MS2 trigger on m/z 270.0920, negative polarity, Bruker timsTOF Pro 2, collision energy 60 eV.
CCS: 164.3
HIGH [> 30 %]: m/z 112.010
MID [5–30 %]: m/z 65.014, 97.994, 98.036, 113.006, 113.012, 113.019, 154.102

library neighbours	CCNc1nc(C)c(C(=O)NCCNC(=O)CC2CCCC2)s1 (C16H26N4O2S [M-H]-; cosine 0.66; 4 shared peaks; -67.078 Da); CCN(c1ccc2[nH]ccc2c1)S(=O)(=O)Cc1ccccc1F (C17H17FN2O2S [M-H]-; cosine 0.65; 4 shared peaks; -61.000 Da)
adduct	[M-H]-
candidate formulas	C11H17N3O3S (+0.8 ppm), C11H15ClFN5 (-2.7 ppm), C16H14FNO2 (-5.8 ppm), C7H16F2N5O2P (-6.2 ppm), C11H14FN3O4 (+9.0 ppm); 28 CHNOPSFCl formulas within 10 ppm
formula	C11H17N3O3S
fragments	113.019 C4H5N2S-, 112.010 C4H4N2S-, 97.994 C3H2N2S-
smiles	CCCC(NCC(=O)Nc1nc(C)cs1)C(=O)O
name	2-({[(4-methyl-1,3-thiazol-2-yl)carbamoyl]methyl}amino)pentanoic acid
